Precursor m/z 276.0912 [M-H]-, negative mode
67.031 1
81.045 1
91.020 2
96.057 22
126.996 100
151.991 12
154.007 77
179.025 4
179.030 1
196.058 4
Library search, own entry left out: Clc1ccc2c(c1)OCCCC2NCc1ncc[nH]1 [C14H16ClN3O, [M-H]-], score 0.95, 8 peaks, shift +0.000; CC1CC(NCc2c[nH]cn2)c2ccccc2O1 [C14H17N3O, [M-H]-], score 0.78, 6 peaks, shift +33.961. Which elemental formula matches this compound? C14H16ClN3O. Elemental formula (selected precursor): C14H15ClN3O-. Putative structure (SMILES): Clc1cccc2c1OCCCC2NCc1ncc[nH]1. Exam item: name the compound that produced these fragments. 9-chloro-N-[(1H-imidazol-2-yl)methyl]-2,3,4,5-tetrahydro-1-benzoxepin-5-amine. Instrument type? Bruker timsTOF Pro 2. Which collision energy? 40 eV. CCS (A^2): 164.0.
